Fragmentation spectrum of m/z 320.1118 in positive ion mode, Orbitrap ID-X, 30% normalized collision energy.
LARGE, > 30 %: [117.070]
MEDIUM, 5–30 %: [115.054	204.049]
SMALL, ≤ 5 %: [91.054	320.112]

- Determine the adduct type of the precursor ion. [M+H]+
- Neutral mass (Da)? 319.1045
- Formula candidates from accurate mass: C15H12F3N5 (+0.1 ppm), C17H18FNO2S (+0.9 ppm), C7H16F3N7O2S (+2.2 ppm), C20H17NOS (+4.5 ppm); 25 CHNOPSFCl formulas within 5 ppm
- Deduce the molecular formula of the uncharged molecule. C15H12F3N5
- What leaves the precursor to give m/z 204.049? C9H8
- What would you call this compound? N-({bicyclo[4.2.0]octa-1,3,5-trien-7-yl}methyl)-5-(trifluoromethyl)-[1,2,4]triazolo[1,5-a]pyrimidin-7-amine
- Identify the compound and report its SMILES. FC(F)(F)c1cc(NCC2Cc3ccccc32)n2ncnc2n1
